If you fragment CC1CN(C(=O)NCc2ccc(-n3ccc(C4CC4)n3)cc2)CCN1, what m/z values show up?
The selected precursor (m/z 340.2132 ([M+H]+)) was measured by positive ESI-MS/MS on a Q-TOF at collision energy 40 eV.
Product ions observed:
84.0814(9)
99.0922(2)
101.1077(100)
127.0870(2)
130.0657(2)
170.0964(7)
182.0842(4)
197.1077(47)
212.0822(2)
240.1136(15)
CCS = 176.6
